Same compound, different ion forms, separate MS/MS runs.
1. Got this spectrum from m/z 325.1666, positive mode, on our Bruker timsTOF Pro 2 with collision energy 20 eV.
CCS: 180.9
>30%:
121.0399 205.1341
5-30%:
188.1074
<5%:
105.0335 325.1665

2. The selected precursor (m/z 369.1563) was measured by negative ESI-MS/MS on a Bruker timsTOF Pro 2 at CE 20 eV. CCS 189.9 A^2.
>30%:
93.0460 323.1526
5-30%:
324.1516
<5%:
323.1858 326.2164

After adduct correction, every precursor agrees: 324.1593 from 325.1666 as [M+H]+; 324.1581 from 369.1563 as [M+HCOO]-.
Formula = C18H20N4O2
Fragments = from the [M+H]+ precursor, 205.1341 C12H17N2O+, 188.1074 C12H14NO+, 121.0399 C6H5N2O+
Smiles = O=C(Nc1ccncc1)NC1CCCN(C(=O)c2ccccc2)C1
